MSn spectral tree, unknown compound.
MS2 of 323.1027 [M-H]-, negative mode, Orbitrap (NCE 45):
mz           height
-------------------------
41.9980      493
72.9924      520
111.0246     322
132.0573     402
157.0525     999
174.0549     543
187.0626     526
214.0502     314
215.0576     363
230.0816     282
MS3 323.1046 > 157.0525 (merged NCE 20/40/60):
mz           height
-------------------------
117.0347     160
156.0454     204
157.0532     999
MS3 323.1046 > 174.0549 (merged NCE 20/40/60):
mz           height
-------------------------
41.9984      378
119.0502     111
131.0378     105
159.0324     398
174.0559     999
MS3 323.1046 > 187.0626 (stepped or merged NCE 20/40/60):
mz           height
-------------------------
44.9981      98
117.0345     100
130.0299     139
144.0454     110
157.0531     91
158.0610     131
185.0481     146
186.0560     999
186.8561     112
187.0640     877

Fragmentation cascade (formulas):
C18H15N2O4- -(C8H8NO3)-> C10H7NO-
C18H15N2O4- -(C8H7NO2)-> C10H8NO2-
Q: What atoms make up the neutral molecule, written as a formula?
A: C18H16N2O4
Q: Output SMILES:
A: COc1ccc(C2(C(=O)Nc3cc(-c4ccco4)no3)CC2)cc1
Q: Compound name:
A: N-[3-(FURAN-2-YL)-1,2-OXAZOL-5-YL]-1-(4-METHOXYPHENYL)CYCLOPROPANE-1-CARBOXAMIDE
